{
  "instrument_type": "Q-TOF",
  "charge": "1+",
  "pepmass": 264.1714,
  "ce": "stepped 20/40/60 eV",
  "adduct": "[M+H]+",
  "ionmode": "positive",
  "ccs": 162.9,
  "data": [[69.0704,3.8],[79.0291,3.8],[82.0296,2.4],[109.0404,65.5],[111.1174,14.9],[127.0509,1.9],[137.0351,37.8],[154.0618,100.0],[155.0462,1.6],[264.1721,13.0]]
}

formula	C14H21N3O2
smiles	COc1cncc(C(=O)NC2C(C)CCCC2C)n1
